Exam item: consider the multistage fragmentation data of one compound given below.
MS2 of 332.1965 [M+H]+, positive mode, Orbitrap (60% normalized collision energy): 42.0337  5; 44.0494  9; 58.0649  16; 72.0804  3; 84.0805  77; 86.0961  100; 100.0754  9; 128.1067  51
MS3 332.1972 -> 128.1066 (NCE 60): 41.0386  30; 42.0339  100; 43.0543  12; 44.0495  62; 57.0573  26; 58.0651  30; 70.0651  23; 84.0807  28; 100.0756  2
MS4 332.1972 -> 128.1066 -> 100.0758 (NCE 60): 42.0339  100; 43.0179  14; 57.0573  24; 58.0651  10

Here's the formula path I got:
C18H26N3O3+ -(C11H12N2O2)-> C7H14NO+ -(C2H4)-> C5H10NO+
1. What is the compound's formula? C18H25N3O3
2. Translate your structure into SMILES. CC1CN(CC(=O)Nc2ccccc2N2CCCC2=O)CCCO1
